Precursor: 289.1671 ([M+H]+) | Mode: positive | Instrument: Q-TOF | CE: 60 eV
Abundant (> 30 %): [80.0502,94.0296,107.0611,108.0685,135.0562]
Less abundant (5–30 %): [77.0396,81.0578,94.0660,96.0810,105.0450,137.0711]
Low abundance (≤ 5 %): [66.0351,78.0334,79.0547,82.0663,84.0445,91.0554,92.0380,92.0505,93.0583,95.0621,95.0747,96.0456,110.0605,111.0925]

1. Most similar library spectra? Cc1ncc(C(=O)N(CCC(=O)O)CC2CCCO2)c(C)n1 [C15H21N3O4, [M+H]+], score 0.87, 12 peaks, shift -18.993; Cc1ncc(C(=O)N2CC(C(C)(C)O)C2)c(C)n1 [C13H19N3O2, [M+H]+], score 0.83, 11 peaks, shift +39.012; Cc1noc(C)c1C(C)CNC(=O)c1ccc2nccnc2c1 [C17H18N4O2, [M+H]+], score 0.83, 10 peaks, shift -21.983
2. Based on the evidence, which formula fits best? C15H20N4O2
3. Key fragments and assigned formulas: 107.0611 C6H7N2+, 94.0296 C5H4NO+, 80.0502 C5H6N+
4. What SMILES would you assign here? Cc1ncc(C(=O)NC(C)Cc2c(C)noc2C)c(C)n1
